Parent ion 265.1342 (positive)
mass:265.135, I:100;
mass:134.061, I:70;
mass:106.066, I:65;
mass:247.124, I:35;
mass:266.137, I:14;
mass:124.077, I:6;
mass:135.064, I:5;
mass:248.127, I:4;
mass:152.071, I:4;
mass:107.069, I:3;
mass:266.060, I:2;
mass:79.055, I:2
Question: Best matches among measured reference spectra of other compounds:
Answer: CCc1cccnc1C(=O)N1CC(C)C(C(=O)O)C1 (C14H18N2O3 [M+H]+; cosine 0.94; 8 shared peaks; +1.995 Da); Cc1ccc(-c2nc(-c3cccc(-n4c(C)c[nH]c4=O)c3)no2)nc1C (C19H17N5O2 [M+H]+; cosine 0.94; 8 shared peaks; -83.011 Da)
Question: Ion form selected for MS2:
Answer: [M+H-NH3]+
Question: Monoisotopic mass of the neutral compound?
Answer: 281.1528
Question: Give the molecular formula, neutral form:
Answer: C17H19N3O
Question: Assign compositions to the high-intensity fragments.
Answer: 247.124 C17H15N2+; 134.061 C8H8NO+; 106.066 C7H8N+
Question: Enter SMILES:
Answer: Cc1cnc(C(=O)NC2Cc3ccccc3C2N)c(C)c1
Question: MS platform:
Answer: Bruker timsTOF Pro 2
Question: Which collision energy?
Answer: 20 eV
